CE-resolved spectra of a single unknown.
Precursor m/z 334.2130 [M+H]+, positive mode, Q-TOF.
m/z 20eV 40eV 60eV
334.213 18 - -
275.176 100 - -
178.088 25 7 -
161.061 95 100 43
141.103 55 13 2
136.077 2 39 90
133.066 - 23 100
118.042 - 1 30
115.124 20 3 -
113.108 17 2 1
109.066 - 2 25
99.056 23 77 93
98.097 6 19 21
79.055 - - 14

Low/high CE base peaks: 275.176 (C16H23N2O2+) / 133.066 (C9H9O+).
fragments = 275.176 C16H23N2O2+; 178.088 C10H12NO2+; 161.061 C10H9O2+; 141.103 C7H13N2O+; 136.077 C8H10NO+; 133.066 C9H9O+; 115.124 C6H15N2+; 113.108 C6H13N2+
formula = C18H27N3O3
smiles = COc1ccc(C(CC(=O)N2CCC(N)CC2C)NC(C)=O)cc1
